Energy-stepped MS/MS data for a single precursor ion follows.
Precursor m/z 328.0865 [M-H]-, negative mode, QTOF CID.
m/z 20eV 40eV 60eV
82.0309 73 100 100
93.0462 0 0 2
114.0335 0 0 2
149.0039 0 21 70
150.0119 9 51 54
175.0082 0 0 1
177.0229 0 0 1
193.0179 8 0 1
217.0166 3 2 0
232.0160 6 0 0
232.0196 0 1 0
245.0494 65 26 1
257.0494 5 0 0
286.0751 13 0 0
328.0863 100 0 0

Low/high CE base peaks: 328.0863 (C17H15ClN3O2-) / 82.0309 (C4H4NO-).
Formula: C17H16ClN3O2
Smiles: Cc1cc(C2CCCN2C(=O)c2cc3cc(Cl)ccc3[nH]2)no1
